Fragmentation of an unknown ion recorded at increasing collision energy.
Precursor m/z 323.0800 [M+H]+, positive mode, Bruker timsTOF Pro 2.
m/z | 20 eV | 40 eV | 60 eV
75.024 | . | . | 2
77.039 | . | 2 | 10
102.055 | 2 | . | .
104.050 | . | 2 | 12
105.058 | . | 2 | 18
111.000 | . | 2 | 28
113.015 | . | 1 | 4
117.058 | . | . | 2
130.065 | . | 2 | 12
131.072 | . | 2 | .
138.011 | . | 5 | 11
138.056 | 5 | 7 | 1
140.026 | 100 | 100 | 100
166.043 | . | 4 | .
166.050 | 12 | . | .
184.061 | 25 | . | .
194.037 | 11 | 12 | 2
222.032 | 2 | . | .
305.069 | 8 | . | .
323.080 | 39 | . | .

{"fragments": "194.037 C10H9ClNO+; 184.061 C8H10NO4+; 166.050 C8H8NO3+; 140.026 C7H7ClN+; 138.011 C7H5ClN+; 130.065 C9H8N+; 111.000 C6H4Cl+; 105.058 C7H7N+", "formula": "C15H15ClN2O4", "smiles": "C1CC1(NC(=O)C1CC(=O)N(c2ccc(Cl)cc2)C1)C(=O)O"}
